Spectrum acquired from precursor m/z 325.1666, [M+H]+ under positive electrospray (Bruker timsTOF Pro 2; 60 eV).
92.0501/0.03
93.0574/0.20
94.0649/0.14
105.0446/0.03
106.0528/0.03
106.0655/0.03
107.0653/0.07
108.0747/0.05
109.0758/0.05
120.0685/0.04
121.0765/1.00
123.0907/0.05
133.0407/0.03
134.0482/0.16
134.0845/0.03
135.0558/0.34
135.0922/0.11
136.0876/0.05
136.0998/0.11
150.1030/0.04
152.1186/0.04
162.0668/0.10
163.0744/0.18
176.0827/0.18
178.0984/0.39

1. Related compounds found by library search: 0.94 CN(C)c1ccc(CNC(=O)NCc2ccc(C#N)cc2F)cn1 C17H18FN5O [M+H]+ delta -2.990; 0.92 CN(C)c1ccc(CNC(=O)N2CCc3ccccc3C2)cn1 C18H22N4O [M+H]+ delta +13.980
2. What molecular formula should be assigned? C18H20N4O2
3. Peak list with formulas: 178.0984 C9H12N3O+, 176.0827 C9H10N3O+, 135.0922 C8H11N2+, 135.0558 C7H7N2O+, 134.0482 C7H6N2O+, 121.0765 C7H9N2+, 94.0649 C6H8N+, 93.0574 C6H7N+
4. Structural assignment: CN(C)c1ccc(CNC(=O)NCc2cc3ccccc3o2)cn1
